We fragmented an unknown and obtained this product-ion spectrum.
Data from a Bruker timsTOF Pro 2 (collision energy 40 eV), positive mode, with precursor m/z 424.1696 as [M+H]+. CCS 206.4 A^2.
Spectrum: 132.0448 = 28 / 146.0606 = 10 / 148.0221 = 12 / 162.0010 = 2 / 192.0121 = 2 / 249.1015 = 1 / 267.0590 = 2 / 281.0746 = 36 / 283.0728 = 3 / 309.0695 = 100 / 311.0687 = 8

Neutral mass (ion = [M+H]+): 424.1696 - 1.0073 = 423.1623 Da.
159 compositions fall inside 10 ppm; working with C23H25N3O3S (+1.6 ppm; RDBE 13).
The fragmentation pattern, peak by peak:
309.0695 C17H13N2O2S+, loss of C6H13NO
281.0746 C16H13N2OS+, loss of C7H13NO2
Product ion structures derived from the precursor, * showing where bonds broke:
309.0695 *C(=O)CSc1nc2ccccc2c(=O)n1-c1ccc(C)cc1
281.0746 *CSc1nc2ccccc2c(=O)n1-c1ccc(C)cc1
The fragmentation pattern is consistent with Cc1ccc(-n2c(SCC(=O)N3CC(C)OC(C)C3)nc3ccccc3c2=O)cc1, formula C23H25N3O3S.
